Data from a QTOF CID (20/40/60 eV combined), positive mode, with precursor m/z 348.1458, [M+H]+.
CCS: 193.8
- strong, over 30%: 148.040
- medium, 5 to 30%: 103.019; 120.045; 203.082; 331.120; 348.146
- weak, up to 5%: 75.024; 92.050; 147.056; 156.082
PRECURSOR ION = C19H18N5O2+
FORMULA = C19H17N5O2
GROUPS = amide, benzene ring
SMILES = NC(=O)c1ccc(C(=O)N2CC(n3cc(-c4ccccc4)nn3)C2)cc1
NAME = 4-[3-(4-phenyl-1H-1,2,3-triazol-1-yl)azetidine-1-carbonyl]benzamide
